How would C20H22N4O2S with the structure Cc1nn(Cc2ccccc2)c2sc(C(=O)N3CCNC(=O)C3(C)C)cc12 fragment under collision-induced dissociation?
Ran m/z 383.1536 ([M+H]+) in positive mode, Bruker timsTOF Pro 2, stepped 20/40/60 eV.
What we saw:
91.0548 100 C7H7+
383.1542 93 C20H23N4O2S+
127.0869 13 C6H11N2O+
229.0800 11 C13H13N2S+
155.0820 7 C7H11N2O2+
165.0120 6 C7H5N2OS+
Collision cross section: 199.4
